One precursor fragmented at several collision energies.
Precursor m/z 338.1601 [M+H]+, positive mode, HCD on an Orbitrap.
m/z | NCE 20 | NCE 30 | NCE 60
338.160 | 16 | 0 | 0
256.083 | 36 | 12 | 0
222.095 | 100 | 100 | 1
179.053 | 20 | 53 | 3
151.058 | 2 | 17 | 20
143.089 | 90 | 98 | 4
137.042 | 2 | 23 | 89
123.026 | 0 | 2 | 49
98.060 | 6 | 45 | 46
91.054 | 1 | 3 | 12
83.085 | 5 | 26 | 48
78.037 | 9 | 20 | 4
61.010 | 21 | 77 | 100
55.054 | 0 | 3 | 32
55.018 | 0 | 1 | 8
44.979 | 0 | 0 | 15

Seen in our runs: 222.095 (C12H16NOS+) tops the low-energy scan, 61.010 (C2H5S+) tops the high-energy scan.
Fragments: 256.083 C12H18NOS2+, 222.095 C12H16NOS+, 179.053 C10H11OS+, 151.058 C9H11S+, 143.089 C8H15S+, 137.042 C8H9S+, 123.026 C7H7S+, 98.060 C5H8NO+
Formula: C18H27NOS2
Smiles: C1CCC(SCCNC(=O)CCSc2ccc(C)cc2)CC1
